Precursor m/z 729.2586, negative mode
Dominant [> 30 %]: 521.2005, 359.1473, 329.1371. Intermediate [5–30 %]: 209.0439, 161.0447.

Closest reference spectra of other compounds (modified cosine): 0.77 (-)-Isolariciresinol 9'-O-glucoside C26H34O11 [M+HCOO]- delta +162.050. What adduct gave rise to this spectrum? [M+HCOO]-. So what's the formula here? C32H44O16. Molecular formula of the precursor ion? C33H45O18-. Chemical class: Lignan glycosides. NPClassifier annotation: Shikimates and Phenylpropanoids; Lignans; Furanoid lignans. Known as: Clemastanin B. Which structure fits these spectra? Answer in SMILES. COc1cc(CC2COC(c3ccc(OC4OC(CO)C(O)C(O)C4O)c(OC)c3)C2CO)ccc1OC1OC(CO)C(O)C(O)C1O. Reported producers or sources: Sedum sarmentosum. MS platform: Orbitrap ID-X. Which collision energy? NCE 15.
